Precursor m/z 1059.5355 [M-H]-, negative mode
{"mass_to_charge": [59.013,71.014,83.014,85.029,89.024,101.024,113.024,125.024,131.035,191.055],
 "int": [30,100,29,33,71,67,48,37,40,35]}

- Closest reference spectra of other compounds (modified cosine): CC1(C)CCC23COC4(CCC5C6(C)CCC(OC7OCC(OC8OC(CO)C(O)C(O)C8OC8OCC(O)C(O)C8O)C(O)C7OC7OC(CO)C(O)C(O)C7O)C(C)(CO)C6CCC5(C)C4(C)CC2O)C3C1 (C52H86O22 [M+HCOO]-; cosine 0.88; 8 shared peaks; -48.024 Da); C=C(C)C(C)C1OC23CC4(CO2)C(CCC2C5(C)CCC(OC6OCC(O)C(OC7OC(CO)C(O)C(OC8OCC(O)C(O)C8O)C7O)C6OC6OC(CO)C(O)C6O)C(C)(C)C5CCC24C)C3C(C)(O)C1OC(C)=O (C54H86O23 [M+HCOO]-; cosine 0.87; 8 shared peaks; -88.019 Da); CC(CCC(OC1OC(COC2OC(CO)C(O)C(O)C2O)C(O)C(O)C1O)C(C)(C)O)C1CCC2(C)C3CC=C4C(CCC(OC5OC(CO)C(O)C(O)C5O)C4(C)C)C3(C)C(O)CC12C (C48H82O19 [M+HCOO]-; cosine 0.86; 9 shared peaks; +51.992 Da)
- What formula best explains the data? C52H84O22
- Chemotaxonomic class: Lipids and lipid-like molecules > Prenol lipids > Terpene glycosides
- To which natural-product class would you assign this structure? Terpenoids > Triterpenoids
- Can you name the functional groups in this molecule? carboxylic acid, alcohol, glycoside
- Structure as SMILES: CC1(C)CCC2(C(=O)O)C(O)CC3(C)C(=CCC4C5(C)CCC(OC6OC(COC7OCC(O)C(O)C7OC7OCC(O)C(O)C7O)C(O)C(O)C6OC6OC(CO)C(O)C(O)C6O)C(C)(C)C5CCC43C)C2C1
- MS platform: Orbitrap ID-X
- Energy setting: NCE 20/45/60 merged
